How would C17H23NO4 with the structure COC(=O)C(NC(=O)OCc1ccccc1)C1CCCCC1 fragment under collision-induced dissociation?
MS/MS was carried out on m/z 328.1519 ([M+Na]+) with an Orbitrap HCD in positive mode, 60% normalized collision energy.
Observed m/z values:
[118.0647,999] / [196.0751,543] / [106.0647,442] / [212.1071,387] / [105.0333,262]
